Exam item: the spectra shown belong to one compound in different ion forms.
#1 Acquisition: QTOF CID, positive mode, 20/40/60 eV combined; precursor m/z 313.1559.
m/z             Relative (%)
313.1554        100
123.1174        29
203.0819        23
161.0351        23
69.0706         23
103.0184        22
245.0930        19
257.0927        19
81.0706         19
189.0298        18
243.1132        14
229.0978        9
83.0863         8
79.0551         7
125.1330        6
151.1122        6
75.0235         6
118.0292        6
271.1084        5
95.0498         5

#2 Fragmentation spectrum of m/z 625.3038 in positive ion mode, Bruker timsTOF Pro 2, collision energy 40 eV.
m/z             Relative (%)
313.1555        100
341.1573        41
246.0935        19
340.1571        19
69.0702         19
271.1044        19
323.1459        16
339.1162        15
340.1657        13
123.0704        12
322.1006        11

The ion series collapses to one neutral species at 312.1486 from 313.1559 as [M+H]+, 312.1483 from 625.3038 as [2M+H]+.
MolecularFormula:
C18H20N2O3
Can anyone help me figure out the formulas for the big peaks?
from the [2M+H]+ precursor, 313.1555 C18H21N2O3+; 69.0702 C5H9+
SMILES:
CC(C)=CC1C(C(=O)Nc2ccc3c(c2)C(=O)NC3=O)C1(C)C
